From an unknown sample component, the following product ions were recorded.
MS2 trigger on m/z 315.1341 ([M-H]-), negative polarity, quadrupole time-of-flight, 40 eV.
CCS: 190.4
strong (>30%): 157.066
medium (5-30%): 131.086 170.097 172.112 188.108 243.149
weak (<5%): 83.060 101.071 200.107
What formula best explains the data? C17H20N2O4
Enter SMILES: O=C(O)C(=O)N1CCN(C(=O)Cc2ccc3c(c2)CCC3)CC1
